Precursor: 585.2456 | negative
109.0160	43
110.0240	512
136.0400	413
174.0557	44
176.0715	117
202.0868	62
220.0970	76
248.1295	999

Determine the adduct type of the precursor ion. [2M-H]-. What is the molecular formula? C15H19NO5. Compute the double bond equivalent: 7. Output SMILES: CCOC1CC(NC(=O)c2ccc(C(=O)O)o2)C12CCC2. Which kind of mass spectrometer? Bruker timsTOF Pro 2. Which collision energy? 60 eV. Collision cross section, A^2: 245.3.
